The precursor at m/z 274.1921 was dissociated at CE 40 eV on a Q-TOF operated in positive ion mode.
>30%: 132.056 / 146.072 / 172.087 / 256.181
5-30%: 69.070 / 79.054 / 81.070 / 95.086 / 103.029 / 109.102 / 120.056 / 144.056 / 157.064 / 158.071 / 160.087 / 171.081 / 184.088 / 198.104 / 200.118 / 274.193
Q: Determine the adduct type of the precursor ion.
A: [M+H]+
Q: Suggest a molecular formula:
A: C16H23N3O
Q: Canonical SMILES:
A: CC(C)(C)C1CCN(c2ccc(C#N)cn2)C(CO)C1
